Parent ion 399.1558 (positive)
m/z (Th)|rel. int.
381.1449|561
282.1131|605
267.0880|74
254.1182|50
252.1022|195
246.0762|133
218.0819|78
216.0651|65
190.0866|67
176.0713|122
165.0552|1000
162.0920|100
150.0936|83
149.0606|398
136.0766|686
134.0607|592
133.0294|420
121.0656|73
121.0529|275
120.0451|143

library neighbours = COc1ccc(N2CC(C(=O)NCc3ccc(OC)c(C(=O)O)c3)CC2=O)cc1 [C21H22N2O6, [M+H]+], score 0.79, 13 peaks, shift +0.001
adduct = [M+H]+
neutral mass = 398.1478
candidate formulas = C12H24F2N8OS2 (+0.7 ppm), C21H22N2O6 (+1.9 ppm), C24H27ClOS (+3.5 ppm), C11H23ClF4N6O3 (+7.3 ppm); 143 CHNOPSFCl formulas within 10 ppm
formula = C21H22N2O6
smiles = COc1ccc(CNC(=O)C2CC(=O)N(c3ccccc3OC)C2)cc1C(=O)O
name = 2-methoxy-5-({[1-(2-methoxyphenyl)-5-oxopyrrolidin-3-yl]formamido}methyl)benzoic acid
instrument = Bruker timsTOF Pro 2
collision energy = 40 eV
ccs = 190.3
